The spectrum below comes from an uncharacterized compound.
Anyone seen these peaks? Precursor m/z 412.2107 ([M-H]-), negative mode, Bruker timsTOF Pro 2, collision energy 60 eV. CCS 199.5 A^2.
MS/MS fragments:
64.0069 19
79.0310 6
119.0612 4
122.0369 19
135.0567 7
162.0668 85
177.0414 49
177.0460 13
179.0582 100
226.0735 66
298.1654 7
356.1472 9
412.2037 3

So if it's [M-H]-, the molecule itself is 412.2107 + 1.0073 = 413.2180 Da.
Against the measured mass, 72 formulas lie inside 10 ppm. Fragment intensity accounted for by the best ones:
C20H27N7O3 +1.1 ppm, 100%
C20H35N3O2S2 +2.2 ppm, 97%
C17H34ClF2N5S -2.8 ppm, 93%
C19H31N3O7 +4.3 ppm, 97%
C24H31NO5 -5.4 ppm, 87%
The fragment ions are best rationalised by C20H27N7O3 (delta +1.1 ppm, RDBE 11).
Annotated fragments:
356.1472 C16H18N7O3-, loss of butene (C4H8)
226.0735 C11H8N5O-, loss of C9H18N2O2
179.0582 C7H7N4O2-, loss of C13H19N3O
177.0414 C7H5N4O2-, loss of C13H21N3O
162.0668 C8H8N3O-, loss of C12H18N4O2
122.0369 C5H4N3O-, loss of C15H22N4O2
64.0069 C3N2-, loss of C17H26N5O3
Product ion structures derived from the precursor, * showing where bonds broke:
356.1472 *N1C(=O)CC(CNc2c(C#N)c(=O)n(C)c(=O)n2C)C1c1cnn(C)c1
179.0582 *Nc1c(C#N)c(=O)n(C)c(=O)n1C
177.0414 *Nc1c(C#N)c(=O)n(C)c(=O)n1C
162.0668 *C1CC(=O)N(*)C1c1cnn(C)c1
Structure: O=c1n(C)c(NCC2CC(=O)N(C(C)(C)C)C2c2cnn(C)c2)c(C#N)c(=O)n1C (C20H27N7O3).
